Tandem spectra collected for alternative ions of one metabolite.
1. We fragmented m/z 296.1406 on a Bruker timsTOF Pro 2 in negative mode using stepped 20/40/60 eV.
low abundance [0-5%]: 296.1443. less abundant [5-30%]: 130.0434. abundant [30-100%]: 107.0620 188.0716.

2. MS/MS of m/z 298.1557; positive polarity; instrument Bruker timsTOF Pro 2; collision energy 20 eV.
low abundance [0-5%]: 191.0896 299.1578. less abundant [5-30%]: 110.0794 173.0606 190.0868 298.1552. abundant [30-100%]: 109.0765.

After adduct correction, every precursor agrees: 297.1479 from 296.1406 as [M-H]-, 297.1484 from 298.1557 as [M+H]+.
From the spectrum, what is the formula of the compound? C17H19N3O2
Determine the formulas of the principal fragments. from the [M+H]+ precursor, 190.0868 C11H12NO2+; 173.0606 C11H9O2+; 109.0765 C6H9N2+
Structure, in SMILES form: CCc1ccc2occ(C(=O)NC(C)(C)c3ncc[nH]3)c2c1
Which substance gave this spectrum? 5-ethyl-N-[2-(1H-imidazol-2-yl)propan-2-yl]-1-benzofuran-3-carboxamide
